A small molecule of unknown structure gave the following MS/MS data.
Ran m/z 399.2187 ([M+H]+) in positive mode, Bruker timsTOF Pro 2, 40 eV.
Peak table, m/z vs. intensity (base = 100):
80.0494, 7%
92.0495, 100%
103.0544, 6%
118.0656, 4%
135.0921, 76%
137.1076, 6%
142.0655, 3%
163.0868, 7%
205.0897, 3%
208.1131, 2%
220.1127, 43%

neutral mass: 398.2107
formula: C25H26N4O
smiles: CCN(Cc1ccncc1)C(=O)NCC(c1ccccc1)c1c[nH]c2ccccc12
name: 3-ethyl-1-[2-(1H-indol-3-yl)-2-phenylethyl]-3-[(pyridin-4-yl)methyl]urea
